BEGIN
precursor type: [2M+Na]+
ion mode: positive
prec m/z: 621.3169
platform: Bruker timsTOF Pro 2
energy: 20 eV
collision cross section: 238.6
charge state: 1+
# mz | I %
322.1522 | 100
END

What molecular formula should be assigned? C17H21N3O2. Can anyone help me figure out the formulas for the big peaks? 322.1522 C17H21N3NaO2+.
